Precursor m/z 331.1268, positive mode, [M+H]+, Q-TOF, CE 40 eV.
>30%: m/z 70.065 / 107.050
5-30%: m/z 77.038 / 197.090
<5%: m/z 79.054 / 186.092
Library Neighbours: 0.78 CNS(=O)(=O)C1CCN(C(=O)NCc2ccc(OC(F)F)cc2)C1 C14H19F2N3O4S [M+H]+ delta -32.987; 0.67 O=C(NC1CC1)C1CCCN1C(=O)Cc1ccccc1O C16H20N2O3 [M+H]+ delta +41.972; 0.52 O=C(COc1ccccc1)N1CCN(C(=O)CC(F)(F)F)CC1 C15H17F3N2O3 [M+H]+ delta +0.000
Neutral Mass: 330.1191
Formula: C15H17F3N2O3
Fragments: 197.090 C7H12F3N2O+; 107.050 C7H7O+; 70.065 C4H8N+
Diagnostic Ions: 77.038 = phenyl; 70.065 = pyrrolinium (proline/pyrrolidine immonium)
Groups: amide, phenol, benzene ring, pyrrolidine, trifluoromethyl
Smiles: O=C(NCC(F)(F)F)C1CCCN1C(=O)Cc1ccccc1O
